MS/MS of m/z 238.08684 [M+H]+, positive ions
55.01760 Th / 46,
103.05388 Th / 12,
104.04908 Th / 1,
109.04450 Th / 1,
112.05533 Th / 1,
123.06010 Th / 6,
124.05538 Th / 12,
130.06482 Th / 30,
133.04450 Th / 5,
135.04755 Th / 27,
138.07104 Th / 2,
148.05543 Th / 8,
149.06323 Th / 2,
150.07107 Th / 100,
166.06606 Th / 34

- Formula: C12H12FNO3
- Elucidated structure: c1cc2c(cc1F)CCC(=O)N2CCC(=O)O
- Which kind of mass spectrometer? Orbitrap ID-X
- Which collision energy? 60% (normalized)
